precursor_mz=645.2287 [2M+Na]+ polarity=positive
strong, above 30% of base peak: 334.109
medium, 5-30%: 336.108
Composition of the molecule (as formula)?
C15H21NO4S
Instrument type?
Bruker timsTOF Pro 2
Collision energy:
20 eV
CCS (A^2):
244.1
